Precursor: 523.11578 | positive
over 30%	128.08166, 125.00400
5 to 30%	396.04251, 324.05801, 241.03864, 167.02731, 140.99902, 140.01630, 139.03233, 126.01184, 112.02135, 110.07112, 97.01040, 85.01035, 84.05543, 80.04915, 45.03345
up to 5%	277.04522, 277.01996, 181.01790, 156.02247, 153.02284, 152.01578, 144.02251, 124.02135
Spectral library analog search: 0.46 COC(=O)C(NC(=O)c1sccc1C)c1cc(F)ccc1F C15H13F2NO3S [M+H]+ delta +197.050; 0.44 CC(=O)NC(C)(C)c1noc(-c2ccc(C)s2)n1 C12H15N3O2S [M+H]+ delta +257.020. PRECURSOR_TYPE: [M+H]+. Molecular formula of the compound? C19H22N8O6S2. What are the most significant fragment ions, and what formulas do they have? 396.04251 C14H14N5O5S2+; 324.05801 C12H14N5O2S2+; 167.02731 C7H7N2OS+; 128.08166 C5H10N3O+; 126.01184 C4H4N3S+; 125.00400 C4H3N3S+; 112.02135 C5H6NS+; 84.05543 C3H6N3+. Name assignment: cefoselisum. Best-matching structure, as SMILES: CON=C(C(=O)NC1C(=O)N2C(C(=O)O)=C(Cn3ccc(=N)n3CCO)CSC12)c1csc(N)n1. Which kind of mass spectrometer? Orbitrap ID-X, MSn scans merged into one pseudo-MS2. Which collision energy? NCE 15/20/40/60 merged.
